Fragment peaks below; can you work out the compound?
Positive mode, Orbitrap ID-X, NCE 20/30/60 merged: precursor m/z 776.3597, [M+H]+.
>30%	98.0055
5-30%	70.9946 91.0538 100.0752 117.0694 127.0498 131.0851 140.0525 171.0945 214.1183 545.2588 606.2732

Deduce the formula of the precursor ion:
C40H54N7O5S2+
Annotate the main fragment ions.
606.2732 C32H40N5O5S+, 117.0694 C9H9+, 100.0752 C5H10NO+, 98.0055 C4H4NS+, 91.0538 C7H7+
Which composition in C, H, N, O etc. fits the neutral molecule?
C40H53N7O5S2
How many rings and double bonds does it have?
18
Functional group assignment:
amide; tertiary amine; urea; carbamate; benzene ring; morpholine; thiazole
Can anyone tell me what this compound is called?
Cobicistat
Best-matching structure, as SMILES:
CC(C)c1nc(CN(C)C(=O)NC(CCN2CCOCC2)C(=O)NC(CCC(Cc2ccccc2)NC(=O)OCc2cncs2)Cc2ccccc2)cs1
